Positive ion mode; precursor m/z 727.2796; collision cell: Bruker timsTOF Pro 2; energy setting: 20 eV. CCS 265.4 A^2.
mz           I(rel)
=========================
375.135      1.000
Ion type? [2M+Na]+. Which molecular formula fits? C18H17FN6O.
